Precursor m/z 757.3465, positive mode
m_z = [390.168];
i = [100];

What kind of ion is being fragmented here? [2M+Na]+
What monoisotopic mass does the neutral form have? 367.1784
Predicted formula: C22H25NO4
Assign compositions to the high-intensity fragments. 390.168 C22H25NNaO4+
Which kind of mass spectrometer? Bruker timsTOF Pro 2
Collision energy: 40 eV
Collision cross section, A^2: 277.3
